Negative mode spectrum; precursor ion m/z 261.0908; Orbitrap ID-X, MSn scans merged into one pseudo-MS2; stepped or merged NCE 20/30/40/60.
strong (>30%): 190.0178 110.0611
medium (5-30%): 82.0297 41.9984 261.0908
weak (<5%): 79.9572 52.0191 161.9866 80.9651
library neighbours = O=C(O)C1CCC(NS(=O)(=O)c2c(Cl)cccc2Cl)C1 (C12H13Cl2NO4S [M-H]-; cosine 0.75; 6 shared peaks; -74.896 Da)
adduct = [M-H]-
formula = C10H18N2O4S
fragments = 190.0178 C6H8NO4S-; 110.0611 C6H8NO-; 82.0297 C4H4NO-
smiles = O=C(O)C1CCC(NS(=O)(=O)N2CCCC2)C1
